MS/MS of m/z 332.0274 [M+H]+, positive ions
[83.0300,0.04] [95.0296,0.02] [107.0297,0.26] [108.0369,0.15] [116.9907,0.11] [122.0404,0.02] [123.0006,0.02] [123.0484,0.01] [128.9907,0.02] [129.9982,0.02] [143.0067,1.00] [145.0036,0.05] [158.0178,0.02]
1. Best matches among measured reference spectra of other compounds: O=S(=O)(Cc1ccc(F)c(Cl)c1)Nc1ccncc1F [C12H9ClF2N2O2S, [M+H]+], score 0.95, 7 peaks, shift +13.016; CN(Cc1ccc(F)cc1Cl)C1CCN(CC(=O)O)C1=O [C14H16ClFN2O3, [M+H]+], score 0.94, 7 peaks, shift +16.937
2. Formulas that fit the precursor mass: C12H11ClFN3O3S (+2.3 ppm), C8H10ClF3N5O2P (-3.5 ppm), C10H7F2N5O4S (+4.4 ppm), C16H11FNO2PS (-9.3 ppm); 98 CHNOPSFCl formulas within 10 ppm
3. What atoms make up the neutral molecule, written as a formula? C12H11ClFN3O3S
4. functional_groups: sulfonamide; benzene ring; aryl fluoride; aryl chloride
5. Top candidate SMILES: c1(F)ccc(CS(=O)(=O)Nc2noc(C3CC3)n2)cc1Cl
6. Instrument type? Bruker timsTOF Pro 2
7. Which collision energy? 60 eV
8. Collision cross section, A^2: 161.0
